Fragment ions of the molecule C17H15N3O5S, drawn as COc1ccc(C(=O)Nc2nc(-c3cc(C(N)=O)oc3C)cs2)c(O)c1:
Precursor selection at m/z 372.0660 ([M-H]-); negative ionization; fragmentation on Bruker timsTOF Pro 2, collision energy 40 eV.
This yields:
ms2 = [
    (71.9920, 11),
    (108.0222, 4),
    (123.0454, 6, "C7H7O2-"),
    (145.0400, 6),
    (145.0432, 3),
    (150.0255, 10, "C7H6N2S-"),
    (151.0336, 100, "C7H7N2S-"),
    (161.0178, 21, "C8H5N2S-"),
    (161.0362, 9),
    (177.0115, 3, "C8H5N2OS-"),
    (179.0281, 12, "C8H7N2OS-"),
    (180.0122, 13),
    (195.0233, 17, "C8H7N2O2S-"),
    (204.0249, 71, "C9H6N3OS-"),
    (221.0270, 15),
    (222.0348, 86)
]
